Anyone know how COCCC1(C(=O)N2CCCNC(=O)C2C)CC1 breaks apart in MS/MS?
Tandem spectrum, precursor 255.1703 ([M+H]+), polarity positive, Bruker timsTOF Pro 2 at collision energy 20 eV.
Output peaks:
strong (>30%): 127.0759 85.0657
medium (5-30%): 223.1450 184.1341 95.0498 67.0553 255.1710
weak (<5%): 227.1761 179.1184
CCS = 155.8
